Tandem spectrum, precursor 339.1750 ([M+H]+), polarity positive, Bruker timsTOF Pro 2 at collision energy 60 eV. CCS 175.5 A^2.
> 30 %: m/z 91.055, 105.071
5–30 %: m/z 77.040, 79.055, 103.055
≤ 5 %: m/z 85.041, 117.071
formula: C17H26N2O3S
smiles: c1ccc(C(CC)(CC)C(=O)N2CCC(NS(C)(=O)=O)C2)cc1
